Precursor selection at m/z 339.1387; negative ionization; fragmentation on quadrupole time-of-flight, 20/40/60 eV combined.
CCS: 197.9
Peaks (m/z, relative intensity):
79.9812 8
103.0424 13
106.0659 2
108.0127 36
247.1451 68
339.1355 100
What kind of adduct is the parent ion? [M-H]-. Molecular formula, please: C16H24N2O4S. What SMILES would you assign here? CCS(=O)(=O)N1CCC(C(=O)Nc2ccc(COC)cc2)CC1.
